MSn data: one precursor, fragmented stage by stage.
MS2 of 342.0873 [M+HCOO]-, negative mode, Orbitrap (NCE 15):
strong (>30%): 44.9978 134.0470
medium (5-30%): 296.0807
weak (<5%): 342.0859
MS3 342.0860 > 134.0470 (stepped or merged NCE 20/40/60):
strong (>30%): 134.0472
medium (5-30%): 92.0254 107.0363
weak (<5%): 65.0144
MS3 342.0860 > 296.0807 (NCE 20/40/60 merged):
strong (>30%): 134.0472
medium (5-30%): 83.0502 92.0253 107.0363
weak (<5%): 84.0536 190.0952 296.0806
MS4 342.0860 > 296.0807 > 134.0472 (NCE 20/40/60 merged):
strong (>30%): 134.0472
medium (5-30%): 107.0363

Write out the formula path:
C12H16N5O5S- -(C7H12O5S)-> C5H4N5-
C12H16N5O5S- -(CH2O2)-> C11H14N5O3S- -(C6H10O3S)-> C5H4N5-
Best-fit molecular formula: C11H15N5O3S
Assign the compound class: Nucleosides, nucleotides, and analogues > 5-deoxyribonucleosides > 5-deoxy-5-thionucleosides
Best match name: 2-(6-aminopurin-9-yl)-5-(methylsulfanylmethyl)oxolane-3,4-diol
Assigned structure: CSCC1OC(n2cnc3c(N)ncnc32)C(O)C1O
